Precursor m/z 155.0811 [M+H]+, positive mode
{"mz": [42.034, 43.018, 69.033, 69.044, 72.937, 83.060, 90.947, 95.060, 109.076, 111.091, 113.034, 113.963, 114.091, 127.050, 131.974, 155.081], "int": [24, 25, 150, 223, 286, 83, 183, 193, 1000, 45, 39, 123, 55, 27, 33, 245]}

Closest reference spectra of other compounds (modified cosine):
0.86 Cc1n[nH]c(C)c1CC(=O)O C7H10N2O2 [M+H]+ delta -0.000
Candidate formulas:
C7H10N2O2 (-2.6 ppm)
What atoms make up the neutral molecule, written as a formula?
C7H10N2O2
Fragmentation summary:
109.076 C6H9N2+; 95.060 C5H7N2+; 69.044 C3H5N2+
Instrument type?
Orbitrap ID-X
CE:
NCE 30
